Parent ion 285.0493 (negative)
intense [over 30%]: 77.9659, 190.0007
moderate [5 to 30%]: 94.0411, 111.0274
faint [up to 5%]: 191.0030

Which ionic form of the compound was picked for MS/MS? [M-H]-. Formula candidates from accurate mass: C10H6N8O3 (+1.0 ppm), C11H20Cl2O2S (+1.6 ppm), C10H14N4O2S2 (+2.7 ppm), C6H10F3N6O2P (+3.8 ppm); 47 CHNOPSFCl formulas within 10 ppm. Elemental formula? C10H14N4O2S2. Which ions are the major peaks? 190.0007 C6H8NO2S2-; 111.0274 C6H7S-; 94.0411 C4H4N3-; 77.9659 NO2S-. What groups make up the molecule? sulfonamide, thiophene. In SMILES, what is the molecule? Cc1cc(S(=O)(=O)NC(C)c2nc[nH]n2)sc1C. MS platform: Bruker timsTOF Pro 2. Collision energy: 40 eV. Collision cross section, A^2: 161.3.
